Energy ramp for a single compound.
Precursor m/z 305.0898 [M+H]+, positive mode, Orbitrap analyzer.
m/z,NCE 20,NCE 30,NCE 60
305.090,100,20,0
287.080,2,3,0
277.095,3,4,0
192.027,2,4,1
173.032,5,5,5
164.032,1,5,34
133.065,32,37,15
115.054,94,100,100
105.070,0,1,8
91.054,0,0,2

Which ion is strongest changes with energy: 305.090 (C16H12F3N2O+) at the low end, 115.054 (C9H7+) at the high end.
{"fragments": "133.065 C9H9O+, 115.054 C9H7+", "formula": "C16H11F3N2O", "smiles": "FC(F)(F)c1ccc(C2=NC3c4ccccc4CC3O2)nc1"}
